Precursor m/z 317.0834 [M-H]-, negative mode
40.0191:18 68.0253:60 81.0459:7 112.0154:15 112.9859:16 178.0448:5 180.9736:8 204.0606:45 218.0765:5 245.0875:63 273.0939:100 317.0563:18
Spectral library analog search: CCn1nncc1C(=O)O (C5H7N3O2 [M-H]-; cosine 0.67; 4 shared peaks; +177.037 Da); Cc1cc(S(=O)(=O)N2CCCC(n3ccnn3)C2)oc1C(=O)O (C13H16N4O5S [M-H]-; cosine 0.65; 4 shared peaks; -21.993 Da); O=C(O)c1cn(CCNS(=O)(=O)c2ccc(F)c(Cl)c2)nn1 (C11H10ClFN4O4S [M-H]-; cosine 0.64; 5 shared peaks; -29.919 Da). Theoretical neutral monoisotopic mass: 318.0899. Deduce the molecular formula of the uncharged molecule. C13H14N6O2S. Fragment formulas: 273.0939 C12H13N6S-; 204.0606 C10H10N3S-; 68.0253 C2H2N3-. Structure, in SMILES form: CCc1cc2c(NCCn3cc(C(=O)O)nn3)ncnc2s1. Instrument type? Orbitrap ID-X. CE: NCE 15%.
